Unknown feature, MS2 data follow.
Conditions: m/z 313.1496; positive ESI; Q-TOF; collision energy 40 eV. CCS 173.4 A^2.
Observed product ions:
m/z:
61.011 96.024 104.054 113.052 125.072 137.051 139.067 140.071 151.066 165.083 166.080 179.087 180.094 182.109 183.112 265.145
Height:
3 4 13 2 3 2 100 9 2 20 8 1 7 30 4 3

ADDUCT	[M+H]+
FORMULA	C14H21FN4OS
SMILES	c1(N2CCN(C(=O)C(N)CCSC)CC2)ccc(F)cn1
NAME	(2S)-2-amino-1-[4-(5-fluoropyridin-2-yl)piperazin-1-yl]-4-(methylsulfanyl)butan-1-one
